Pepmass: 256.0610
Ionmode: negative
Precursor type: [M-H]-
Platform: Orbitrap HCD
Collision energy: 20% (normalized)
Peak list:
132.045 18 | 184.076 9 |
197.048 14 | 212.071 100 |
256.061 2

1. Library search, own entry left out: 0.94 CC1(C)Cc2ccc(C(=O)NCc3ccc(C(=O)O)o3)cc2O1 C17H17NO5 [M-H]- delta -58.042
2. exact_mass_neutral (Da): 257.0688
3. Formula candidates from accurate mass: C12H13F2NOS (-1.2 ppm), C14H11NO4 (-2.1 ppm), C6H13ClFN5O3 (-3.2 ppm); 12 CHNOPSFCl formulas within 5 ppm
4. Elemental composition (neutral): C14H11NO4
5. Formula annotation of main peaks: 212.071 C13H10NO2-, 197.048 C12H7NO2-, 184.076 C12H10NO-, 132.045 C8H6NO-
6. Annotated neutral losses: CO2 (carbon dioxide) to 212.071
7. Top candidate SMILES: O=C(O)c1occc1CN1C(=O)Cc2ccccc21
8. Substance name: 3-[(2-oxo-2,3-dihydro-1H-indol-1-yl)methyl]furan-2-carboxylic acid
